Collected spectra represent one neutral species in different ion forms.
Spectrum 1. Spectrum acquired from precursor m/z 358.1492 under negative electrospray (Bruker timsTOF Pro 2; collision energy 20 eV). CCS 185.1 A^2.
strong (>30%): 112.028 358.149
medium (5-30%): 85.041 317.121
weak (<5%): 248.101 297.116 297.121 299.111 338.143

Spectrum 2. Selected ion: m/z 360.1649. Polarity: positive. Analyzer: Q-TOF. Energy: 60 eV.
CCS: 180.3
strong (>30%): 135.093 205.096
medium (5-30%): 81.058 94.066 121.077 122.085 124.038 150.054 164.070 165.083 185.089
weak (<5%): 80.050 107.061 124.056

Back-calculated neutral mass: 359.1565 from 358.1492 as [M-H]-; 359.1576 from 360.1649 as [M+H]+.
{"formula": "C15H20F3N5O2", "fragments": "from the [M+H]+ precursor, 205.096 C9H12F3N2+, 185.089 C9H11F2N2+, 165.083 C9H10FN2+", "smiles": "Cc1noc(C(C)NC(=O)C(C)c2c(C)nn(CC(F)(F)F)c2C)n1"}
